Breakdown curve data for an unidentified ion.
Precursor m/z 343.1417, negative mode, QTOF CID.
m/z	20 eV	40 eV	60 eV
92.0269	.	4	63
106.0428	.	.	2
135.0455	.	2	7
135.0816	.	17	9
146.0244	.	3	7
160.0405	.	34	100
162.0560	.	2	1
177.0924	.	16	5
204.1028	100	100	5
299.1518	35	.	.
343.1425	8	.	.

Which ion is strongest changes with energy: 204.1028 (C12H14NO2-) at the low end, 160.0405 (C9H6NO2-) at the high end.
Q: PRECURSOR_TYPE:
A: [M-H]-
Q: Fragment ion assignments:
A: 299.1518 C16H19N4O2-, 204.1028 C12H14NO2-, 177.0924 C11H13O2-, 160.0405 C9H6NO2-, 135.0816 C9H11O-, 92.0269 C4H2N3-
Q: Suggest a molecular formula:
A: C17H20N4O4
Q: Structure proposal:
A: n12c(C)nnc1CN(C(=O)c1cccc(OCCC)c1)C(C(=O)O)C2
